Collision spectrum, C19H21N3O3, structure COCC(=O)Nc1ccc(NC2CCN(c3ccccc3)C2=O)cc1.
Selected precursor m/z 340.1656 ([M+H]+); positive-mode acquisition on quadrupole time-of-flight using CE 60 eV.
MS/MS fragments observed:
- abundant (over 30%): 121.076 [C7H9N2+]; 120.069 [C7H8N2+]; 119.063 [C7H7N2+]; 108.069 [C6H8N2+]; 107.062 [C6H7N2+]; 106.066 [C7H8N+]
- less abundant (5 to 30%): 147.093 [C9H11N2+]; 118.066 [C8H8N+]; 104.050 [C7H6N+]; 93.058 [C6H7N+]; 92.051 [C6H6N+]; 77.040 [C6H5+]
